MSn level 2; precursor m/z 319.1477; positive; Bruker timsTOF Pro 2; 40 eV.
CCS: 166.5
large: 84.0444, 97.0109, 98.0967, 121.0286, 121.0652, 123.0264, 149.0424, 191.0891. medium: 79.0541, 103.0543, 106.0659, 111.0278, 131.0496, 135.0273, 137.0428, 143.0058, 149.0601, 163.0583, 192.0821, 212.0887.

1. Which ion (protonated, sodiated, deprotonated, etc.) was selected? [M+H]+
2. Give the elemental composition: C17H22N2O2S
3. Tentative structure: C1CC(C(=O)N2CCCCCC2C=Cc2cccs2)NC1=O
4. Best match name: (5R)-5-{2-[2-(thiophen-2-yl)ethenyl]azepane-1-carbonyl}pyrrolidin-2-one
